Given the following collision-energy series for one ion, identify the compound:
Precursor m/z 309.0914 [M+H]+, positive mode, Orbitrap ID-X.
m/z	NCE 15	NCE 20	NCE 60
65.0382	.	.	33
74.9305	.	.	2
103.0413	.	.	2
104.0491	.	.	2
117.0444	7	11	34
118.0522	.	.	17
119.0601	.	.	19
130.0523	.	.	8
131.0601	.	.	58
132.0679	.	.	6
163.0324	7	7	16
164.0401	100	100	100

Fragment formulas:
164.0401 C8H8N2S+; 163.0324 C8H7N2S+; 131.0601 C8H7N2+; 119.0601 C7H7N2+; 118.0522 C7H6N2+; 117.0444 C7H5N2+
Molecular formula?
C15H12N6S
In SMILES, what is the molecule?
Cn1c(Sc2nnnn2-c2ccccc2)nc2ccccc21
